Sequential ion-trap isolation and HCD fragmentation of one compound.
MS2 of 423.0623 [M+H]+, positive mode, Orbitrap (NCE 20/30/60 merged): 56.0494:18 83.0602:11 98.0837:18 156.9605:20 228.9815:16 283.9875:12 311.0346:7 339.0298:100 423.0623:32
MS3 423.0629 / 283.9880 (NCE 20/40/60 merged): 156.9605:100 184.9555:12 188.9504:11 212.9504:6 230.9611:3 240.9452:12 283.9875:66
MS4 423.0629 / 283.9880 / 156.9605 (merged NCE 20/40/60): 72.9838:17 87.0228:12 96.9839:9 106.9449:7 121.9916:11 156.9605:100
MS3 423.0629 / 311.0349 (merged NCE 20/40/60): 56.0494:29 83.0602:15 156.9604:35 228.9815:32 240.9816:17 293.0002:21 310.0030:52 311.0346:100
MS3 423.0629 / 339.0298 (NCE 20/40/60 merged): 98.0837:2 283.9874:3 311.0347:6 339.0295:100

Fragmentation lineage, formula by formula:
C18H17Cl2N4O4+, minus C6H9N3O gives C12H8Cl2NO3+
C18H17Cl2N4O4+, minus C4H4N2O2 gives C14H13Cl2N2O2+
C18H17Cl2N4O4+, minus C3H4N2O gives C15H13Cl2N2O3+
Empirical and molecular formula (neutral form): C18H16Cl2N4O4
Enter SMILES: Cc1nonc1CN1CCN(C(=O)c2cc(=O)c3cc(Cl)cc(Cl)c3o2)CC1
